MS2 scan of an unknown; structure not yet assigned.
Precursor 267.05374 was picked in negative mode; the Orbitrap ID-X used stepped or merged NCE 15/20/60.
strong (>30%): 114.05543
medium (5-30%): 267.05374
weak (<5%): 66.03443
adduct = [M-H]-
formula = C12H13ClN2O3
smiles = O=C(O)C1CCCN1C(=O)Nc1cccc(Cl)c1
